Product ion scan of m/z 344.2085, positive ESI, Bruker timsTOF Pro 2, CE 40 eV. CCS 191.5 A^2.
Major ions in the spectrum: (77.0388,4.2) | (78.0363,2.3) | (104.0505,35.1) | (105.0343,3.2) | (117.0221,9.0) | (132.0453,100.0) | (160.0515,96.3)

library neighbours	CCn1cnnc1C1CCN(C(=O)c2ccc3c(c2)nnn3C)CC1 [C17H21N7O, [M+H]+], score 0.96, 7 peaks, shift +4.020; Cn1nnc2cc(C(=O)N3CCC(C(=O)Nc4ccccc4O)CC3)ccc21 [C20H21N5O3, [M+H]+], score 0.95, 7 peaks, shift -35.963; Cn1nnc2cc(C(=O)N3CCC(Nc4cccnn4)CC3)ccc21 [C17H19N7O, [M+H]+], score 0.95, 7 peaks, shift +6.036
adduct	[M+H]+
formula	C18H25N5O2
fragments	160.0515 C8H6N3O+, 105.0343 C7H5O+, 77.0388 C6H5+
diagnostic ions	105.0343 = benzoyl, 77.0388 = phenyl
rdbe	9
smiles	Cn1nnc2cc(C(=O)N(CCC3CCCCC3)CC(N)=O)ccc21
